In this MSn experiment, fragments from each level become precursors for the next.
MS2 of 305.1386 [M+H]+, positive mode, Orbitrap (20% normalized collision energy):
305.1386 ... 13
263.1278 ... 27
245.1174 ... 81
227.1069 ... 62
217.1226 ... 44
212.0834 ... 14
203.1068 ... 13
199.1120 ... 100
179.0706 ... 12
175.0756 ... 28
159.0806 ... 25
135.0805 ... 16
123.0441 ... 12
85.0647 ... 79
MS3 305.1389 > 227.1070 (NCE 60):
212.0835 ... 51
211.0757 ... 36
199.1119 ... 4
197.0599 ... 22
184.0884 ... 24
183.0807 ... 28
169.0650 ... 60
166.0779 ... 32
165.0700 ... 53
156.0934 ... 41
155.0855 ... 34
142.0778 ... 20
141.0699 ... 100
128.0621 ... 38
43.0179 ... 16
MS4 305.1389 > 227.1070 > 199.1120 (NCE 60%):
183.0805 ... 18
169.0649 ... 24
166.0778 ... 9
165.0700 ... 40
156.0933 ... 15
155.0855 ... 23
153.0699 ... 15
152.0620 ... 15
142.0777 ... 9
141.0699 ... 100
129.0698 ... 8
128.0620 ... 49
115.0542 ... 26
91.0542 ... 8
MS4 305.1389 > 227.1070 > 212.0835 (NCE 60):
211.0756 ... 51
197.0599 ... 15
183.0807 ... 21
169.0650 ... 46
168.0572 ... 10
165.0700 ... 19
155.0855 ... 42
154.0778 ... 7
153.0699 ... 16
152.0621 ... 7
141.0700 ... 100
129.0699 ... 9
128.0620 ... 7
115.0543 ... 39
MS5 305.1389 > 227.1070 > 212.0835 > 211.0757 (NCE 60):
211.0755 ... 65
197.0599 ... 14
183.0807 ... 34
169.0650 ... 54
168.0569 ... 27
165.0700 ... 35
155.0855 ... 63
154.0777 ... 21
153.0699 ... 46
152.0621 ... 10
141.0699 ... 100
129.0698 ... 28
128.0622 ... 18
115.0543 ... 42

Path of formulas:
C17H21O5+ -(C2H6O3)-> C15H15O2+ -(CO)-> C14H15O+
C17H21O5+ -(C2H6O3)-> C15H15O2+ -(CH3)-> C14H12O2+ -(H)-> C14H11O2+
FORMULA: C17H20O5
SMILES: CC(=O)OC1c2c(C)coc2C(=O)C23OC2CCC(C)C13C
NAME: 1,10-Epoxydecompositin
MAIN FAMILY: Asteraceae
